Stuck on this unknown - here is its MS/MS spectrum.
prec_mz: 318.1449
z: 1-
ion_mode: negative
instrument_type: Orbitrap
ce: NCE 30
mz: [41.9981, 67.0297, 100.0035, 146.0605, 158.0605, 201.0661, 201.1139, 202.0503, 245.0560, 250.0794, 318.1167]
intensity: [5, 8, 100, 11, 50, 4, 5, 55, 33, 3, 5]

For [M-H]- the neutral molecule weighs 318.1449 + 1.0073 = 319.1522.
Candidates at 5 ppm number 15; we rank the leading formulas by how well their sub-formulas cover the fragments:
C16H21N3O4 -3.2 ppm, 97%
C9H18FN9O3 +1.6 ppm, 87%
C14H23F2N3OS -2.5 ppm, 77%
C10H22N7O3P 0.0 ppm, 69%
C8H23ClFN7O3 -4.1 ppm, 52%
C16H21N3O4 (-3.2 ppm, RDBE 8) gives the best fit to the product ions.
Top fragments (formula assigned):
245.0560 C12H9N2O4-, loss of C4H11N
202.0503 C11H8NO3-, loss of C5H12N2O
201.0661 C11H9N2O2-, loss of C5H11NO2
158.0605 C10H8NO-, loss of C6H12N2O3
146.0605 C9H8NO-, loss of C7H12N2O3
100.0035 C3H2NO3-, loss of C13H18N2O
41.9981 CNO-, loss of C15H20N2O3; cyanate
In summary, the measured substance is CC(C)N(C)C(=O)NC(Cc1c[nH]c2ccc(O)cc12)C(=O)O, of composition C16H21N3O4.
